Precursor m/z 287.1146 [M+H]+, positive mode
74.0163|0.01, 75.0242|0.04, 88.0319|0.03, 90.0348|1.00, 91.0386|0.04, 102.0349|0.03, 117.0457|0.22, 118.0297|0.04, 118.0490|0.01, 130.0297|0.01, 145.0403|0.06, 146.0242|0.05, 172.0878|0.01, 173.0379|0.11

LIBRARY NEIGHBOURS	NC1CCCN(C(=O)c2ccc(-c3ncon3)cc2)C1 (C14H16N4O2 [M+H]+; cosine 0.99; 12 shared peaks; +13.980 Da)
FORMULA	C14H14N4O3
GROUPS	amide; lactam; benzene ring
SMILES	O=C1CCN(C(=O)c2ccc(-c3ncon3)cc2)CCN1
INSTRUMENT	Bruker timsTOF Pro 2
COLLISION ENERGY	60 eV
CCS	168.3
